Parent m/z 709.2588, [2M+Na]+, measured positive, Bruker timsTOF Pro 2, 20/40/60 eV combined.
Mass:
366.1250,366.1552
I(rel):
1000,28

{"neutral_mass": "343.1354", "formula": "C18H21N3O2S", "fragments": "366.1250 C18H21N3NaO2S+"}
